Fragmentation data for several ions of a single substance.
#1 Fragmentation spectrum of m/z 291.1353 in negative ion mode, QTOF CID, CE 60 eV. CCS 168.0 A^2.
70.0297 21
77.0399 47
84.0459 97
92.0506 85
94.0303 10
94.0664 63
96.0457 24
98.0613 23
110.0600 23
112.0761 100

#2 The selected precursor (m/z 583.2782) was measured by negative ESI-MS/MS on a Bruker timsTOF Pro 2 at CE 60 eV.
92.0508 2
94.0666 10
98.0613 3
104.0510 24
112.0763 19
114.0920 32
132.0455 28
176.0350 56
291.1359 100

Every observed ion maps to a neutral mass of 292.1426 from 291.1353 as [M-H]-, 292.1427 from 583.2782 as [2M-H]-.
FORMULA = C15H20N2O4
FRAGMENTS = from the [M-H]- precursor, 112.0761 C6H10NO-; 94.0664 C6H8N-; 92.0506 C6H6N-; 84.0459 C4H6NO-; 77.0399 C6H5-
SMILES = CC1C(O)CCCN1C(=O)NCc1cccc(C(=O)O)c1
